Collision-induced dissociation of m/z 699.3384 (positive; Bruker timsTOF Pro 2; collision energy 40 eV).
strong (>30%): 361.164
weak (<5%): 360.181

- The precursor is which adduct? [2M+Na]+
- Monoisotopic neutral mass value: 338.1743
- Empirical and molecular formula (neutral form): C19H22N4O2
- Formula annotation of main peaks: 361.164 C19H22N4NaO2+
